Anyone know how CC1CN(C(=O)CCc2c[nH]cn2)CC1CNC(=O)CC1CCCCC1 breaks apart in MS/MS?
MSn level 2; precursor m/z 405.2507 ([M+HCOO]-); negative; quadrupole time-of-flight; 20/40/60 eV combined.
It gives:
121.040 26 = C6H5N2O-, 235.158 5 = C12H19N4O-, 235.180 2 = C14H23N2O-, 237.198 21 = C14H25N2O-, 279.209 3 = C16H27N2O2-, 359.246 100 = C20H31N4O2-, 360.243 4
CCS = 200.1
